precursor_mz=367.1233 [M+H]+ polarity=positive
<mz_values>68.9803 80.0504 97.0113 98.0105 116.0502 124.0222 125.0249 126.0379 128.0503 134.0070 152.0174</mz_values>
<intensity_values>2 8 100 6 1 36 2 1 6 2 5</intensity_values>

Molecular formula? C19H18N4O2S
Main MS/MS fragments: 152.0174 C7H6NOS+; 128.0503 C9H6N+; 124.0222 C6H6NS+
Q: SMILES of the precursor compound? CCNC(=O)c1cc(NC(=O)c2scnc2C2CC2)nc2ccccc12
Assigned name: 2-(4-cyclopropyl-1,3-thiazole-5-amido)-N-ethylquinoline-4-carboxamide
MS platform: Bruker timsTOF Pro 2
Energy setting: 60 eV
CCS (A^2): 191.4
